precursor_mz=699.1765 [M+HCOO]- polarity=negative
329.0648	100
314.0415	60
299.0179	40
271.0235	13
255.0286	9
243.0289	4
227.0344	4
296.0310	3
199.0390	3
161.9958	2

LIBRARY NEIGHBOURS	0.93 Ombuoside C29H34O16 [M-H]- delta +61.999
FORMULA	C29H34O17
SMILES	COc1cc2occ(-c3ccc(OC4OC(COC5OC(CO)C(O)C(O)C5O)C(O)C(O)C4O)c(O)c3)c(=O)c2c(OC)c1O
INSTRUMENT	Orbitrap ID-X
COLLISION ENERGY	stepped or merged NCE 15/20/60
